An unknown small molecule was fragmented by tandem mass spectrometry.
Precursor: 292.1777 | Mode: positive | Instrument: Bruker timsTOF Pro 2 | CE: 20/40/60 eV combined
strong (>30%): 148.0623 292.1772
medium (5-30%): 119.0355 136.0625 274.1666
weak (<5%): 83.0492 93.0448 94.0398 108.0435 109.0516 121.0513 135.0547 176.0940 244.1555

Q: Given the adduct [M+H]+, what is the neutral mass? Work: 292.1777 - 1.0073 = 291.1704 Da.
Candidates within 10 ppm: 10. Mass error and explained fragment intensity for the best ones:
C12H26N3O3P -2.6 ppm, 97%
C14H21N5O2 +3.1 ppm, 100%
C13H26ClN3O2 -3.2 ppm, 97%
We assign C14H21N5O2, which fits the MS/MS peaks best (+3.1 ppm; RDBE = 7).
Product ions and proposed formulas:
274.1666 C14H20N5O+, loss of water (H2O)
176.0940 C8H10N5+, loss of C6H12O2
148.0623 C6H6N5+, loss of C8H16O2
136.0625 C5H6N5+, loss of C9H16O2
119.0355 C5H3N4+, loss of C9H19NO2
Fragments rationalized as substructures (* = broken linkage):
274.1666 *C1(C(C)(C)CNc2ncnc3[nH]ncc23)CCOCC1
148.0623 *CNc1ncnc2[nH]ncc12
136.0625 *Nc1ncnc2[nH]ncc12
119.0355 *c1ncnc2[nH]ncc12
Final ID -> CC(C)(CNc1ncnc2[nH]ncc12)C1(O)CCOCC1 | C14H21N5O2
